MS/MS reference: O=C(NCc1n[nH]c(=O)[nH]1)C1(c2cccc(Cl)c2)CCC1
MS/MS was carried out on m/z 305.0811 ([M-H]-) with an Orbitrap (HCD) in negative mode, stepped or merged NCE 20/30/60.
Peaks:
质荷比;相对强度
41.9983;27
68.0138;5
96.0198;14
139.0256;100
165.0469;6
277.0491;14
305.0810;91
